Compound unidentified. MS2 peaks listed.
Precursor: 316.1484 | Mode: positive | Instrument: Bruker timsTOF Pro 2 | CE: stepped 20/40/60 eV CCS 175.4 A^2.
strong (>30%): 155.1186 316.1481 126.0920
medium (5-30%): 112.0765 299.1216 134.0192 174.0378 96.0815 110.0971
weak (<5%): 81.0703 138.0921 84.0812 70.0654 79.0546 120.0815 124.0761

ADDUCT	[M+H]+
FORMULA	C17H21N3OS
GROUPS	amide, tertiary amine, benzene ring, piperidine, thiazole
SMILES	NC(=O)CC1CCCN(Cc2nc(-c3ccccc3)cs2)C1
